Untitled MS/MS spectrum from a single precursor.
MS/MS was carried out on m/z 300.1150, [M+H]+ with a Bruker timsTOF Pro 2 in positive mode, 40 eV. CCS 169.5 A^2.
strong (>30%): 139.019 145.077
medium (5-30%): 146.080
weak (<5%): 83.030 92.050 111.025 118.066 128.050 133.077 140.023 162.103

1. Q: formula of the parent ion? C16H15FN3O2+
2. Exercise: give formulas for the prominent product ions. 145.077 C9H9N2+, 139.019 C7H4FO2+
3. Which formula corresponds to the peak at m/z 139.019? C7H4FO2+
4. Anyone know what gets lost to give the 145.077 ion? C7H6FNO2
5. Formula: C16H14FN3O2
6. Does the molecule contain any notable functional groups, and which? amide; phenol; benzene ring; imidazole; aryl fluoride
7. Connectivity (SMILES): Cn1c(CNC(=O)c2ccc(O)cc2F)nc2ccccc21
